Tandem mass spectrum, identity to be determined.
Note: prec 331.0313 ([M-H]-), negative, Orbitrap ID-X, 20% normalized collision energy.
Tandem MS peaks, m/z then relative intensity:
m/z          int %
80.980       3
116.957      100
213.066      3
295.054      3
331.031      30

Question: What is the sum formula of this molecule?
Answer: C16H13ClN2O2S
Question: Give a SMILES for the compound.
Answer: O=C(Nc1ccc(C)c(-c2nc(C)co2)c1)c1ccc(Cl)s1
